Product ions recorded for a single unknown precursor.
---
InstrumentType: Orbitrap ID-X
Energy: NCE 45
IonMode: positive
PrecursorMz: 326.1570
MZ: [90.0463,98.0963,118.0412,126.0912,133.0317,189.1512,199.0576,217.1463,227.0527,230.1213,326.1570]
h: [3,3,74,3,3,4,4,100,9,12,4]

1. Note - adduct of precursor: [M+H]+
2. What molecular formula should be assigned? C20H23NOS
3. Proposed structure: O=C(c1ccc(CSc2ccccc2)cc1)N1CCCCCC1
4. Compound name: 1-azepanyl-[4-[(phenylthio)methyl]phenyl]methanone
